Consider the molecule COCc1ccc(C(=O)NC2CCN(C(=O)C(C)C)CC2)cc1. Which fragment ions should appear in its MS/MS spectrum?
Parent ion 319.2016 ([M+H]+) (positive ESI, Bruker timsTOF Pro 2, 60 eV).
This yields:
89.039,100% C7H5+|91.054,3% C7H7+|118.042,3% C8H6O+|121.065,4% C8H9O+|149.060,18% C9H9O2+
